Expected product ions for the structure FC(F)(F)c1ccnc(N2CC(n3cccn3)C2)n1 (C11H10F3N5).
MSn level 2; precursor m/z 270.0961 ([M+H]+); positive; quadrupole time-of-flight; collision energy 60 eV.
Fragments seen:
**Intense** 97.0200; 147.0173
**Moderate** 68.9950; 102.0154; 121.0014; 127.0109; 129.0265; 176.0438
